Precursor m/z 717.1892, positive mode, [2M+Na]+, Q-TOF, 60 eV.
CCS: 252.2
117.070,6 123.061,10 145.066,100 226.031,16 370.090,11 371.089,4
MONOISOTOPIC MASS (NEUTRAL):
347.0991
What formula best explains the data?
C18H18FNO3S
Annotated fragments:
123.061 C8H8F+, 117.070 C9H9+
Deduced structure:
Cc1ccc(CS(=O)(=O)NC(C)c2cc3ccccc3o2)c(F)c1
Identify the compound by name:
N-[1-(1-benzofuran-2-yl)ethyl]-1-(2-fluoro-4-methylphenyl)methanesulfonamide
